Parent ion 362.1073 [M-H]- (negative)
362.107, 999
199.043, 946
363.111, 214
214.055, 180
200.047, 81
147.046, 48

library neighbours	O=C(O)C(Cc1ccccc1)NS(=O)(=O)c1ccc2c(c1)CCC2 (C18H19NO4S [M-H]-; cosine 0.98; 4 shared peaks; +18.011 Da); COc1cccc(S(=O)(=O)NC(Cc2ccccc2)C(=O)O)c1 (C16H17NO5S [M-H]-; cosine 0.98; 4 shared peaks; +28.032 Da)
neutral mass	363.1140
candidate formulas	C18H21NO5S (+1.5 ppm), C13H22ClF4N3S (-3.7 ppm), C15H20ClF2N3O3 (-4.3 ppm), C17H22N3O2PS (-6.8 ppm); 95 CHNOPSFCl formulas within 10 ppm
formula	C18H21NO5S
fragments	214.055 C9H12NO3S-; 199.043 C9H11O3S-; 147.046 C9H7O2-
name	(2S)-2-(4-methoxy-2,5-dimethylbenzenesulfonamido)-3-phenylpropanoic acid
smiles	COc1cc(C)c(S(=O)(=O)NC(Cc2ccccc2)C(=O)O)cc1C
instrument	Bruker timsTOF Pro 2
collision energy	20 eV
ccs	187.1
